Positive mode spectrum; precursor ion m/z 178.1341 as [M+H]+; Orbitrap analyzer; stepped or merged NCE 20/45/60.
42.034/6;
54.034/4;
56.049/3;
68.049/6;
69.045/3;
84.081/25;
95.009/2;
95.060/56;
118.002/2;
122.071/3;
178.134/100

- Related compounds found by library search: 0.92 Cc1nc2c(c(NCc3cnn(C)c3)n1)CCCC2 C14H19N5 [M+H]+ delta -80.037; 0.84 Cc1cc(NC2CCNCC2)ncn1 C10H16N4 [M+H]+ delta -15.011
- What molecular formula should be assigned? C10H15N3
- Can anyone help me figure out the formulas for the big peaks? 95.060 C5H7N2+, 84.081 C5H10N+, 42.034 C2H4N+
- Identify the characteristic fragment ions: 84.081 = tetrahydropyridinium (piperidine type)
- Chemical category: Amines
- Report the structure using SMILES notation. Cc1nccnc1N1CCCCC1
- Name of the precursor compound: Modaline
